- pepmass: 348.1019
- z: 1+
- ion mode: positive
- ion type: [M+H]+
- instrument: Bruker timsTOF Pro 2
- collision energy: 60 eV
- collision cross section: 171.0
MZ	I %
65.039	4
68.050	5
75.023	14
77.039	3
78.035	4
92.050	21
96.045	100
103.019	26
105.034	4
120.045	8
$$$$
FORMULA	C16H17N3O4S
SMILES	NC(=O)c1cccc(S(=O)(=O)N2CCC(Oc3cccnc3)C2)c1
